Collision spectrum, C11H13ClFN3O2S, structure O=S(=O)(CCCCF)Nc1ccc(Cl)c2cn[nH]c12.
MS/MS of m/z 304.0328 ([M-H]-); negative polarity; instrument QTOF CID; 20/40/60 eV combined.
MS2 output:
130.041;5, 139.023;5, 146.036;3, 165.010;56, 166.017;30, 220.065;3, 284.026;3, 304.033;100.
